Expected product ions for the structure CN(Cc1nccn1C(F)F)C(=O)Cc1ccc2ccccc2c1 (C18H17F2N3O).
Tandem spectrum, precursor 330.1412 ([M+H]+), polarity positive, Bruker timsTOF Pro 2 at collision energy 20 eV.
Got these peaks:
119.0420 (42) C4H5F2N2+
131.0421 (5) C5H5F2N2+
141.0704 (8) C11H9+
162.0843 (100) C6H10F2N3+
299.1005 (3) C17H13F2N2O+
330.1417 (41) C18H18F2N3O+
CCS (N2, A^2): 174.2
